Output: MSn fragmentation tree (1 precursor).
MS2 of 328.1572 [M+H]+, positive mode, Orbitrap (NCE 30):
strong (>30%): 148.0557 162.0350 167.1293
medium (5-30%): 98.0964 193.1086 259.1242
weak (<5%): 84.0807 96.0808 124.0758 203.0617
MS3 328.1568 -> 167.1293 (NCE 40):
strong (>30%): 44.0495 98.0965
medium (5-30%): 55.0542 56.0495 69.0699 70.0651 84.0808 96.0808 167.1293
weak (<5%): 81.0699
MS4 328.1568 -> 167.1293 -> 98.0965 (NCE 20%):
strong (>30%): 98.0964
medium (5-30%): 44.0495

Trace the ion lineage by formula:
C17H19FN5O+ -(C9H4FNO)-> C8H15N4+ -(C2H3N3)-> C6H12N+
Question: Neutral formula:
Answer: C17H18FN5O
Question: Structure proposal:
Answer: O=C(c1cc2cc(F)ccc2[nH]1)N1CCCC(Cn2ccnn2)C1
